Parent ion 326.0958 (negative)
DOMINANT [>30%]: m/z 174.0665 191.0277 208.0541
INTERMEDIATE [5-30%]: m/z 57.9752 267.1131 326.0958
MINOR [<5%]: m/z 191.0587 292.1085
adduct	[M-H]-
neutral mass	327.1041
candidate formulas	C11H19ClF5NO2 (+1.9 ppm), C10H19F5NO3P (+2.5 ppm), C17H17N3O2S (-3.3 ppm); 30 CHNOPSFCl formulas within 5 ppm
formula	C17H17N3O2S
groups	amide; aniline nitrogen; benzene ring
smiles	CC(=O)Nc1cccc(NC(=S)NC(=O)Cc2ccccc2)c1
instrument	Orbitrap ID-X
collision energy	NCE 15%
